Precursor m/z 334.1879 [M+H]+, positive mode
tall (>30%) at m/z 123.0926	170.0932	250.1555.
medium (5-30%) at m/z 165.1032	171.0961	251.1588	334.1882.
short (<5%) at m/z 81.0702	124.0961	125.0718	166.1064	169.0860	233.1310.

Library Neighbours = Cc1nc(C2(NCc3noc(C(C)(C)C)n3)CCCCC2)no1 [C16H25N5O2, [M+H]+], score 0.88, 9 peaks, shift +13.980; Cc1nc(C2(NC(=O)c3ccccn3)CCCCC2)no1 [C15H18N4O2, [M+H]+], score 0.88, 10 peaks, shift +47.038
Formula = C16H23N5O3
Groups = secondary amine; pyrimidine
Smiles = C1CCCCC1(NCc1cc(=O)n(C)c(=O)n1C)c1noc(C)n1
Instrument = Bruker timsTOF Pro 2
Collision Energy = 20 eV
Ccs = 180.8
